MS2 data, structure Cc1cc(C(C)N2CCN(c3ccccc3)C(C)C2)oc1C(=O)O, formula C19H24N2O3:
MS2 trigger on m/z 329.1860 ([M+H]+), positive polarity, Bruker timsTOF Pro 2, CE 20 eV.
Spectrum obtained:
strong (>30%): 153.055 177.139
medium (5-30%): 109.065 329.187
weak (<5%): 120.081 175.124 176.131
